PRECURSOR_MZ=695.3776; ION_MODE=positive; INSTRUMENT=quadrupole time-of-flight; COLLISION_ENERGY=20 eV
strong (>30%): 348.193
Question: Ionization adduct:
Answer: [2M+H]+
Question: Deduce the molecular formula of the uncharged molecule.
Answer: C18H25N3O4
Question: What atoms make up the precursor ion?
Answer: C36H51N6O8+
